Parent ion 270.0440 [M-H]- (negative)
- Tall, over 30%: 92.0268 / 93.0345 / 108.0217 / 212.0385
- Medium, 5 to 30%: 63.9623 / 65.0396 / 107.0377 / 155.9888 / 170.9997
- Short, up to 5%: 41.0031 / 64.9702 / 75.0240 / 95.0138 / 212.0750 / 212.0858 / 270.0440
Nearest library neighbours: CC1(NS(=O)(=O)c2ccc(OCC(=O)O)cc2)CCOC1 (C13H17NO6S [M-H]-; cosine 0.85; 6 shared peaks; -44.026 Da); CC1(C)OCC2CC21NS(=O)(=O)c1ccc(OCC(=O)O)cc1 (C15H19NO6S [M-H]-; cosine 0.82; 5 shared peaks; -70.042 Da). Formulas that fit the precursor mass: C9H15F2NO2S2 (+0.2 ppm), C11H13NO5S (-0.6 ppm), C6H12Cl2FN7 (-0.9 ppm); 15 CHNOPSFCl formulas within 5 ppm. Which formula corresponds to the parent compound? C11H13NO5S. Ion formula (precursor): C11H12NO5S-. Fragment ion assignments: 212.0385 C9H10NO3S-; 93.0345 C6H5O-; 92.0268 C6H4O-. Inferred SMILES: C=CCNS(=O)(=O)c1ccc(OCC(=O)O)cc1. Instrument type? Orbitrap ID-X, MSn scans merged into one pseudo-MS2. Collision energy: NCE 15/20/40/60 merged.
